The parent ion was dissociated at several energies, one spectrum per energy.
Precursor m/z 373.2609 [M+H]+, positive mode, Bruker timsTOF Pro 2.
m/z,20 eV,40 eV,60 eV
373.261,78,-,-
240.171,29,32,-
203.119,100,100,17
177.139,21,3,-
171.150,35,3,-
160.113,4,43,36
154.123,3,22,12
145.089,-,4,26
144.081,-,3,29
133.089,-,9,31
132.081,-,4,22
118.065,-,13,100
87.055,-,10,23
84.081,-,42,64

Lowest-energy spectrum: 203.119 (C12H15N2O+) on top. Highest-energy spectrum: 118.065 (C8H8N+) on top.
1. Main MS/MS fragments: 240.171 C12H22N3O2+, 203.119 C12H15N2O+, 177.139 C11H17N2+, 171.150 C9H19N2O+, 160.113 C11H14N+, 154.123 C9H16NO+, 145.089 C10H11N+, 144.081 C10H10N+
2. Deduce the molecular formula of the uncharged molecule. C21H32N4O2
3. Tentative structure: CC(C)C(=O)N1CCC(NC(=O)NCCN2c3ccccc3CC2C)CC1
